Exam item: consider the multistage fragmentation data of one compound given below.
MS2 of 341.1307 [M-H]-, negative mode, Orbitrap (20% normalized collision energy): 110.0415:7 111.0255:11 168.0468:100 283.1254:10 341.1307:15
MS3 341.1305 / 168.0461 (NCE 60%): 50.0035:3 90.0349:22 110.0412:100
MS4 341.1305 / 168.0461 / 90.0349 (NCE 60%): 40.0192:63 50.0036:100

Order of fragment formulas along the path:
C19H18FN2O3-, minus C11H11NO gives C8H7FNO2-, minus C2H3FO2 gives C6H4N-
Question: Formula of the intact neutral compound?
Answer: C19H19FN2O3
Question: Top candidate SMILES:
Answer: O=C(COc1ccc(F)cc1)NC1CCC(=O)NC1c1ccccc1
